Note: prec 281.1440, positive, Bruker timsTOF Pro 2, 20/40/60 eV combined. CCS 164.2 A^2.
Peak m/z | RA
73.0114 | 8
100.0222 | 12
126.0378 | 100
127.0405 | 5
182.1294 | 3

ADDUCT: [M+H]+
CANDIDATE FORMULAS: C10H18F6N2 (-2.5 ppm), C12H25ClN2OS (-3.2 ppm), C13H20N4OS (+3.4 ppm); 19 CHNOPSFCl formulas within 10 ppm
FORMULA: C13H20N4OS
FRAGMENTS: 182.1294 C9H16N3O+; 126.0378 C6H8NS+; 100.0222 C4H6NS+
RDBE: 6
SMILES: Cc1csc(C(C)NCc2nc(C(C)(C)C)no2)n1
